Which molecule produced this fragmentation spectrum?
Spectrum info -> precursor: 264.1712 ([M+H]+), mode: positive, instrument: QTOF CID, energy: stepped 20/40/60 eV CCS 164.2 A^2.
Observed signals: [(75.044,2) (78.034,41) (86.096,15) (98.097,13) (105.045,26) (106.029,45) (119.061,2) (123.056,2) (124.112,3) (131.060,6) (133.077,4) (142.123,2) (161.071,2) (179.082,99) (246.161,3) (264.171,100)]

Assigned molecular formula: C14H21N3O2
2D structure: O=C(NC(CO)CN1CCCCC1)c1ccncc1
